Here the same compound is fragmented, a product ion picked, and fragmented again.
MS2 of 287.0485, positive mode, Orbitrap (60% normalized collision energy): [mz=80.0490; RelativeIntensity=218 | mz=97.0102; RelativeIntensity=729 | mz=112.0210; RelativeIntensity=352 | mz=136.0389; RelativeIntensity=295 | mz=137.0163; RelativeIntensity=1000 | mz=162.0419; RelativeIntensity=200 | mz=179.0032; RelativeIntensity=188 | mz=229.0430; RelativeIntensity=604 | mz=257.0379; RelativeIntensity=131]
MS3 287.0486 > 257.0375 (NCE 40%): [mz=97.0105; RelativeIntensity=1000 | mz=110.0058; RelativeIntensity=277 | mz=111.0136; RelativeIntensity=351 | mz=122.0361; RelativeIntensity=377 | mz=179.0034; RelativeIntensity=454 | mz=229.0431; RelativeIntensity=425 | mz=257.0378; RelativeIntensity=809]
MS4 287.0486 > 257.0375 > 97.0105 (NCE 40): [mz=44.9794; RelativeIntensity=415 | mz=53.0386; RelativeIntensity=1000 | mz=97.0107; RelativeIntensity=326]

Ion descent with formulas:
C14H11N2O3S+ -(CH2O)-> C13H9N2O2S+
Question: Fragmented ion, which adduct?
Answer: [M+H]+
Question: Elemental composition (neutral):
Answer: C14H10N2O3S
Question: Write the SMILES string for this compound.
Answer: c1cc(-c2csc(Nc3ccc4c(c3)OCO4)n2)co1
